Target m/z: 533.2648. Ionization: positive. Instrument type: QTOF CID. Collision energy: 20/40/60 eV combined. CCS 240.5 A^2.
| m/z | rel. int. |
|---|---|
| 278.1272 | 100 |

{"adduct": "[2M+Na]+", "formula": "C15H17N3O", "precursor_ion": "C30H34N6NaO2+", "fragments": "278.1272 C15H17N3NaO+"}
